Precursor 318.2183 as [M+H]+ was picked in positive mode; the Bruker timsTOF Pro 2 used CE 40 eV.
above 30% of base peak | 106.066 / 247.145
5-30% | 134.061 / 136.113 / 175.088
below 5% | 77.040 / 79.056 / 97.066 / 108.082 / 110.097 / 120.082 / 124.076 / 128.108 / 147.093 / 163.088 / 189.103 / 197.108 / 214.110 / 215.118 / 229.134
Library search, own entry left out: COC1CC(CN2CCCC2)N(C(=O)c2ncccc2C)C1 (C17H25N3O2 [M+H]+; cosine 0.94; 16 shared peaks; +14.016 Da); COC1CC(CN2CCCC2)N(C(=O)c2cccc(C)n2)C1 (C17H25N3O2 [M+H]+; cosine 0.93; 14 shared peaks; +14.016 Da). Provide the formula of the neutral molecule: C18H27N3O2. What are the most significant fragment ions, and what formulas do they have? 247.145 C14H19N2O2+, 215.118 C13H15N2O+, 189.103 C11H13N2O+, 175.088 C10H11N2O+, 136.113 C9H14N+, 134.061 C8H8NO+, 106.066 C7H8N+. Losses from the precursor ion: C4H9N (pyrrolidine) to 247.145. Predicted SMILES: c1(C(=O)N2CC(OC)CC2CN2CCCC2)cc(CC)ccn1.
